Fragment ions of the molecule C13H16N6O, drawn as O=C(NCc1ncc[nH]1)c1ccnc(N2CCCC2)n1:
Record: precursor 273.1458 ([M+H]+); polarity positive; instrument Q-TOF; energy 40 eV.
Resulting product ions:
[81.0457,24] <C4H5N2+>
[94.0408,6] <C4H4N3+>
[106.0408,16] <C5H4N3+>
[119.0613,3] <C7H7N2+>
[148.0875,100] <C8H10N3+>
[150.1032,2] <C8H12N3+>
[175.0987,3] <C9H11N4+>
[193.1092,10] <C9H13N4O+>
